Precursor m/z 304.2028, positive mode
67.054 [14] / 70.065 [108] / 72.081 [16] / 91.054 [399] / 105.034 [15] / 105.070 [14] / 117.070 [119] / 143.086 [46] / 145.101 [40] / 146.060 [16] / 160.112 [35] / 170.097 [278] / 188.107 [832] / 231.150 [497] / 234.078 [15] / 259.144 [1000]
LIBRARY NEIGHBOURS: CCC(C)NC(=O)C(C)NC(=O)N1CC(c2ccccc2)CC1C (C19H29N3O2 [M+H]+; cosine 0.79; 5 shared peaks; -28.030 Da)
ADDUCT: [M+H]+
CANDIDATE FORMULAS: C10H25N9S (+0.5 ppm), C14H26FN3O3 (-1.0 ppm), C17H25N3O2 (+2.8 ppm); 5 CHNOPSFCl formulas within 5 ppm
FORMULA: C17H25N3O2
FRAGMENTS: 259.144 C15H19N2O2+; 231.150 C14H19N2O+; 188.107 C12H14NO+; 170.097 C12H12N+; 91.054 C7H7+
NEUTRAL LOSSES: C2H7N (dimethylamine or ethylamine) to 259.144
SMILES: CC(NC(=O)N1CCCC1Cc1ccccc1)C(=O)N(C)C
INSTRUMENT: Orbitrap ID-X
COLLISION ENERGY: merged NCE 15/20/60
